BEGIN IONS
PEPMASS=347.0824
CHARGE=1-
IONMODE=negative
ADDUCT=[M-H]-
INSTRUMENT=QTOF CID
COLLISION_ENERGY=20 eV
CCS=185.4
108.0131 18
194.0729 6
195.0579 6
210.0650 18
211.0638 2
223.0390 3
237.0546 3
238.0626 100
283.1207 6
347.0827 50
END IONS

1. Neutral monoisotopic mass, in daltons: 348.0892
2. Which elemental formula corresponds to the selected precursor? C15H15N4O4S-
3. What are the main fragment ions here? 238.0626 C13H8N3O2-, 194.0729 C12H8N3-, 108.0131 C2H6NO2S-
4. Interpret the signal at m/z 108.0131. C2H6NO2S-
5. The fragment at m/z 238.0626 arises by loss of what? C2H7NO2S
6. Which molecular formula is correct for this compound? C15H16N4O4S
7. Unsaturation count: 10
8. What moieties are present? amide; sulfonamide; benzene ring; furan; pyrazole
9. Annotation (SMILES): Cc1oc(S(=O)(=O)N(C)C)cc1C(=O)Nc1ccc2c[nH]nc2c1
